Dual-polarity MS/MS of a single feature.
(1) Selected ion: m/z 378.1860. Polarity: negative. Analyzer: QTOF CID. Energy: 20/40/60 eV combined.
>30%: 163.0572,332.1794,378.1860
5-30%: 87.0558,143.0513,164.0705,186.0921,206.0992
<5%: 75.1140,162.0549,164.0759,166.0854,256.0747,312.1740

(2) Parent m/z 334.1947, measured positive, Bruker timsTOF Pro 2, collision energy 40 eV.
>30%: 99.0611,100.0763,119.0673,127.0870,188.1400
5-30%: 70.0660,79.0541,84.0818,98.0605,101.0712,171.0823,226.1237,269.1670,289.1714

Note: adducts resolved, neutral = 333.1878 from 378.1860 as [M+HCOO]-; 333.1874 from 334.1947 as [M+H]+.
Formula: C15H25F2N3O3
Fragments: from the [M+H]+ precursor, 188.1400 C8H18N3O2+; 127.0870 C6H11N2O+; 119.0673 C6H9F2+; 100.0763 C5H10NO+; 99.0611 C6H8F+
Name: 2-({[4-(4,4-difluorocyclohexanecarbonyl)morpholin-2-yl]methyl}(methyl)amino)acetamide
Smiles: CN(CC(N)=O)CC1CN(C(=O)C2CCC(F)(F)CC2)CCO1
